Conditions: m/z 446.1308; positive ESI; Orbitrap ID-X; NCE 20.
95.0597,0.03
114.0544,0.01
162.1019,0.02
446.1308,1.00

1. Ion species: [M+H]+
2. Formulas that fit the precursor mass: C21H21F5NO2P (+1.2 ppm), C12H25ClN7O7P (-1.4 ppm), C20H23N5O3S2 (-1.6 ppm), C12H25F2NO14 (-1.8 ppm), C22H24ClF4NS (-4.2 ppm); 132 CHNOPSFCl formulas within 5 ppm
3. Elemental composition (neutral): C20H23N5O3S2
4. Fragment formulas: 95.0597 C5H7N2+
5. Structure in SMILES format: O=S(=O)(c1cc(-c2noc(C3CCCC3)n2)cs1)N1CCN(c2ccccn2)CC1
6. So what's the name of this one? 1-{[4-(5-CYCLOPENTYL-1,2,4-OXADIAZOL-3-YL)THIOPHEN-2-YL]SULFONYL}-4-(PYRIDIN-2-YL)PIPERAZINE
